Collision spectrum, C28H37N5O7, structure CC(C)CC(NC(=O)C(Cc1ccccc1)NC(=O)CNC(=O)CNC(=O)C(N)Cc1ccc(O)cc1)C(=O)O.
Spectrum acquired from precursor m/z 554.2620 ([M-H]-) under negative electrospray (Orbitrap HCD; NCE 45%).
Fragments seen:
95.0246 27 C4H3N2O-
128.0460 10 C4H6N3O2-
130.0618 40 C4H8N3O2-
130.0869 67 C6H12NO2-
169.0726 23 C6H9N4O2-
179.0821 16 C9H11N2O2-
187.0831 21 C6H11N4O3-
216.1386 15 C14H18NO-
219.0768 12 C11H11N2O3-
236.1033 100 C11H14N3O3-
277.1551 16 C15H21N2O3-
293.1252 14 C13H17N4O4-
